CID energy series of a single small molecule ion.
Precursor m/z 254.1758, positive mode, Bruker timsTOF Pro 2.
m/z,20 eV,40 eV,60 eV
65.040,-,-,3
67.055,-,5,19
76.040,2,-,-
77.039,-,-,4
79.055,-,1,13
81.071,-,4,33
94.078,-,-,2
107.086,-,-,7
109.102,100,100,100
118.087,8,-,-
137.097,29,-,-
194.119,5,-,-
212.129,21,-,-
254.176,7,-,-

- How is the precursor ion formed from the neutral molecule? [M+H]+
- Which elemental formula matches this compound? C14H23NO3
- Structure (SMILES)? CC(C)OC(=O)CNC(=O)C1CC2CCC1CC2
- Compound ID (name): propan-2-yl 2-({bicyclo[2.2.2]octan-2-yl}formamido)acetate
